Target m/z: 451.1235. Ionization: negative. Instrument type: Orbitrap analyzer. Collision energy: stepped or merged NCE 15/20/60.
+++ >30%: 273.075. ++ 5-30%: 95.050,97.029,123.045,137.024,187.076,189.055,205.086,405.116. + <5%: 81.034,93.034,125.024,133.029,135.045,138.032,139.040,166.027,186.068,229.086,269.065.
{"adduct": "[M+HCOO]-", "precursor_ion": "C21H23O11-", "neutral_losses": "CH2O2 (formic acid from the adduct) to 405.116", "formula": "C20H22O9", "rdbe": "10", "class": "Phenylpropanoids and polyketides > Flavonoids > Flavonoid glycosides", "smiles": "OCC1OC(Oc2cc(O)c3c(c2)OC(c2ccc(O)cc2)C(O)C3)C(O)C1O"}
